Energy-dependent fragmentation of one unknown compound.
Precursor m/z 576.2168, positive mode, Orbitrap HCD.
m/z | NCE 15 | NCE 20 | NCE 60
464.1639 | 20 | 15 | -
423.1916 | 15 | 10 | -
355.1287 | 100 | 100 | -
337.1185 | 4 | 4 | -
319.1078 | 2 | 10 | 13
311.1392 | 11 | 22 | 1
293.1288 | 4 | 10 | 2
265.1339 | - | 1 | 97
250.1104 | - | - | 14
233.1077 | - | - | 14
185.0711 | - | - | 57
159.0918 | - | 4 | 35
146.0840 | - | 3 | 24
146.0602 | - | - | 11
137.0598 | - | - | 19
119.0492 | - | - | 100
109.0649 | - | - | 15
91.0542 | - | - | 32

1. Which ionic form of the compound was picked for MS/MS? [M+H]+
2. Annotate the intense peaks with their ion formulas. 464.1639 C25H26N3O4S+, 319.1078 C19H15N2O3+, 311.1392 C18H19N2O3+, 265.1339 C17H17N2O+, 233.1077 C16H13N2+, 185.0711 C11H9N2O+, 159.0918 C10H11N2+, 146.0840 C9H10N2+
3. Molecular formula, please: C31H33N3O6S
4. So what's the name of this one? zafirlukast
5. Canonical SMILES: COc1cc(C(=O)NS(=O)(=O)c2ccccc2C)ccc1Cc1cn(C)c2ccc(NC(=O)OC3CCCC3)cc12
